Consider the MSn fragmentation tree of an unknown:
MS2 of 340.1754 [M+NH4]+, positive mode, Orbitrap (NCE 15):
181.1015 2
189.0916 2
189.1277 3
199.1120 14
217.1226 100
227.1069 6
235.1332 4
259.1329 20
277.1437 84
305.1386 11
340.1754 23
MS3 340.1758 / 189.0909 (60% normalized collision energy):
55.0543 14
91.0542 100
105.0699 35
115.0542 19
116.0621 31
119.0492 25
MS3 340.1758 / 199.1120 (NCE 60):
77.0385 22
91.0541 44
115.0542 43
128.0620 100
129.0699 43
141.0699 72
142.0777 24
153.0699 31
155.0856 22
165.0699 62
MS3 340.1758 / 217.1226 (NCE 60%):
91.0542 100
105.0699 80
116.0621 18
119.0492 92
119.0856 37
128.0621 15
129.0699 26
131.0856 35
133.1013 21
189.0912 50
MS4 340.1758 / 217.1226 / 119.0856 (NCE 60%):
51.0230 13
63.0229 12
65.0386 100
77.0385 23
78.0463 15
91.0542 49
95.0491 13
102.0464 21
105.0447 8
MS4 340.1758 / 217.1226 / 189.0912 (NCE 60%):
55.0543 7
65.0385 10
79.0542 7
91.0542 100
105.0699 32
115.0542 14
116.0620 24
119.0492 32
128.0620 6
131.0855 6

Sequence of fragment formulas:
C17H26NO6+, minus C5H13NO4 gives C12H13O2+
C17H26NO6+, minus C3H11NO5 gives C14H15O+
C17H26NO6+, minus C3H9NO4 gives C14H17O2+, minus C5H6O2 gives C9H11+
C17H26NO6+, minus C3H9NO4 gives C14H17O2+, minus C2H4 gives C12H13O2+
1. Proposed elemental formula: C17H22O6
2. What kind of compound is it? Prenol lipids / Terpene lactones
3. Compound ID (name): Solstitialin A 13-acetate
4. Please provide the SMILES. C=C1CCC2C(OC(=O)C2(O)COC(C)=O)C2C(=C)C(O)CC12
5. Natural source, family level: Asteraceae
